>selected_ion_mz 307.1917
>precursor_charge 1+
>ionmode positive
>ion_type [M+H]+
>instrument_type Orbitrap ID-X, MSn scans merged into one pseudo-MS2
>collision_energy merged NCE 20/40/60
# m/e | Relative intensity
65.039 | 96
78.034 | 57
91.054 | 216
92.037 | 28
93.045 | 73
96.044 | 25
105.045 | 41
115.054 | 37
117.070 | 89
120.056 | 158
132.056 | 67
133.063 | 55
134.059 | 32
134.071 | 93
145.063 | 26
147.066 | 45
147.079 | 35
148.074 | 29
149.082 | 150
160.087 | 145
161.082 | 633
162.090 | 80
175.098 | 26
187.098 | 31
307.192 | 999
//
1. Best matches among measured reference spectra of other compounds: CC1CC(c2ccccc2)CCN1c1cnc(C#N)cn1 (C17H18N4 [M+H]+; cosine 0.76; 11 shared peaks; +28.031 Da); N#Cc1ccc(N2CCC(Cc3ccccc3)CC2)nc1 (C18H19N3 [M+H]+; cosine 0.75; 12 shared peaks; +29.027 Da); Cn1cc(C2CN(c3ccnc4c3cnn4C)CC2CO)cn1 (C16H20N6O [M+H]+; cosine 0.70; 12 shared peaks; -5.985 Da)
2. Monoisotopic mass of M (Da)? 306.1844
3. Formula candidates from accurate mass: C19H22N4 (-0.1 ppm), C15H27FO5 (+0.6 ppm), C11H26N6O2S (+2.1 ppm), C18H26O4 (+4.3 ppm); 9 CHNOPSFCl formulas within 5 ppm
4. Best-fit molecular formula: C19H22N4
5. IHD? 11
6. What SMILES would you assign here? Cn1c(N2CCC(Cc3ccccc3)CC2)nc2cccnc21
